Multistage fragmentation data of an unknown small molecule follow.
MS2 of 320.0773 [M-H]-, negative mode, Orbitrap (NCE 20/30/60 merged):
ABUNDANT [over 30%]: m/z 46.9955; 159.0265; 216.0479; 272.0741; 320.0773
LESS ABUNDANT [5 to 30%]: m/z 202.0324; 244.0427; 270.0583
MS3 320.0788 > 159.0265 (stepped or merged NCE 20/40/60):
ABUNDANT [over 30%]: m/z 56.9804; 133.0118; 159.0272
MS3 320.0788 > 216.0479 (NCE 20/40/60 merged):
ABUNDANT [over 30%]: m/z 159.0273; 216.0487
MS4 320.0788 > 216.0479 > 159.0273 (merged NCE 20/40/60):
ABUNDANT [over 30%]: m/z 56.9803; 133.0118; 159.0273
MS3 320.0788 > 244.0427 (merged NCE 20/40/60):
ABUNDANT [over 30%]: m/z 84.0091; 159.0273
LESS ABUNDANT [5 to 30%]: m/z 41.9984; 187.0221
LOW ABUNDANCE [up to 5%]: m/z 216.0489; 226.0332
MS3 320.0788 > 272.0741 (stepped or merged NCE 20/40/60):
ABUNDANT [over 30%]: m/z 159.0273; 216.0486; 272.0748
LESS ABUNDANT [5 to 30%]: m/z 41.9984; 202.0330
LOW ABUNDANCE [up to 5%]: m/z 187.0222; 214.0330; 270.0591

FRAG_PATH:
C16H18NO2S2- -(C6H11NO2S)-> C10H7S-
C16H18NO2S2- -(C4H8OS)-> C12H10NOS- -(C2H3NO)-> C10H7S-
C16H18NO2S2- -(C3H8S)-> C13H10NO2S-
C16H18NO2S2- -(CH4S)-> C15H14NO2S-
What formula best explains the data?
C16H19NO2S2
Assigned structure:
C(CC(O)CNC(=O)c1ccc(-c2ccsc2)cc1)SC
